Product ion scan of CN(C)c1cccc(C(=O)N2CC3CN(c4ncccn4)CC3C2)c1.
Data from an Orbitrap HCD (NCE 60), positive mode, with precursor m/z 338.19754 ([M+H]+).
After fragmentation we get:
DOMINANT (over 30%):
120.08028 [C8H10N+]; 148.07518 [C9H10NO+]
INTERMEDIATE (5 to 30%):
42.03364 [C2H4N+]; 79.05378 [C6H7+]; 105.05685 [C7H7N+]; 138.09087
MINOR (up to 5%):
91.05379 [C7H7+]; 93.06945; 103.05379 [C8H7+]; 118.06474 [C8H8N+]
